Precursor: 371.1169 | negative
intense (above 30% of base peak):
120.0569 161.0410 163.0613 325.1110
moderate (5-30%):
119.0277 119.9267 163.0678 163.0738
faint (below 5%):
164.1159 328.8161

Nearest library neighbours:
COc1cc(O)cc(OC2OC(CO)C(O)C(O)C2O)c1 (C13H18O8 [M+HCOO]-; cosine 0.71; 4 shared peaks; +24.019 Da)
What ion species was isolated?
[M+HCOO]-
Determine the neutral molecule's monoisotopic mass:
326.1179
What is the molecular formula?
C17H15FN4O2
Report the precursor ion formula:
C18H16FN4O4-
Determine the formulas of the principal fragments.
325.1110 C17H14FN4O2-; 163.0613 C7H7N4O-; 161.0410 C10H6FO-; 120.0569 C6H6N3-
Best-matching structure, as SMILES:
O=C(NC1CCc2ncnn2C1)c1ccc(-c2ccccc2F)o1
Instrument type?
Bruker timsTOF Pro 2
CE:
40 eV
CCS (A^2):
188.5
